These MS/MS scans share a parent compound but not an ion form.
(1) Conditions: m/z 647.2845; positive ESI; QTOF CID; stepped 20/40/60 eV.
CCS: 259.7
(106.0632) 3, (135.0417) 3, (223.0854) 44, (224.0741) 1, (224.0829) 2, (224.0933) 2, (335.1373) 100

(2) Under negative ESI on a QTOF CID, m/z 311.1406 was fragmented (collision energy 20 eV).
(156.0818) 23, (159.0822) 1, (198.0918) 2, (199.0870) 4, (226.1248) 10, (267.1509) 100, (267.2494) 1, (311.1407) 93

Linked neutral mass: 312.1476 from 647.2845 as [2M+Na]+; 312.1479 from 311.1406 as [M-H]-
- Formula: C18H20N2O3
- Peak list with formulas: from the [2M+Na]+ precursor, 335.1373 C18H20N2NaO3+; 223.0854 C14H11N2O+; 135.0417 C6H8NaO2+
- Best-matching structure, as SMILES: CC(NC(=O)c1ccc(Cn2cccc2)cc1)(C(=O)O)C1CC1
- Which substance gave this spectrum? 2-cyclopropyl-2-({4-[(1H-pyrrol-1-yl)methyl]phenyl}formamido)propanoic acid
